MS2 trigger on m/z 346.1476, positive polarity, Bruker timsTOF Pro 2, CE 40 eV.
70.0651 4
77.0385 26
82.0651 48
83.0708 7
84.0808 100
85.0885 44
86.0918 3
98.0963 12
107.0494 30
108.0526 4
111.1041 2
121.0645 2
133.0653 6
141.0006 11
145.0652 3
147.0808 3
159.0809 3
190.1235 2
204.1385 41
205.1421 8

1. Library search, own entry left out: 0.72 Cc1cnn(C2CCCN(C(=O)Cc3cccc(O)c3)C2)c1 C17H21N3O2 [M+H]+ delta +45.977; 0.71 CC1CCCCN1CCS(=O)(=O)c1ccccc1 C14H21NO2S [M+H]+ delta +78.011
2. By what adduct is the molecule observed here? [M+H]+
3. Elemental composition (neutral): C19H23NO3S
4. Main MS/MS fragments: 204.1385 C13H18NO+, 107.0494 C7H7O+, 85.0885 C5H11N+, 84.0808 C5H10N+, 82.0651 C5H8N+
5. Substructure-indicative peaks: 107.0494 = hydroxybenzyl, 84.0808 = tetrahydropyridinium (piperidine type), 77.0385 = phenyl
6. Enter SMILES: O=S(=O)(c1ccccc1)N1CCC(CCc2ccc(O)cc2)CC1
7. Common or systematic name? 4-{2-[1-(benzenesulfonyl)piperidin-4-yl]ethyl}phenol
